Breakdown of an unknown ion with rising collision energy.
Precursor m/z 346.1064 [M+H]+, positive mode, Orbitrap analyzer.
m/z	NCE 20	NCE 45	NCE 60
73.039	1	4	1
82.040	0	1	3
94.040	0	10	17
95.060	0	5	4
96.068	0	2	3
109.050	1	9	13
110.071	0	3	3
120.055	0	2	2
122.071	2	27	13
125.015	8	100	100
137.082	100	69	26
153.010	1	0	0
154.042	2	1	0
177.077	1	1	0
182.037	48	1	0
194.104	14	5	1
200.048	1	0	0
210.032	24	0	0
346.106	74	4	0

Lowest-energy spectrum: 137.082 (C6H9N4+) on top. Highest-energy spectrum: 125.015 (C7H6Cl+) on top.
Product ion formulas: 194.104 C8H12N5O+; 182.037 C9H9ClNO+; 137.082 C6H9N4+; 125.015 C7H6Cl+; 109.050 C4H5N4+; 94.040 C4H4N3+. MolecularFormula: C16H16ClN5O2. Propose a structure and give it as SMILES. CCn1cc(-c2noc(CNC(=O)Cc3ccccc3Cl)n2)cn1.
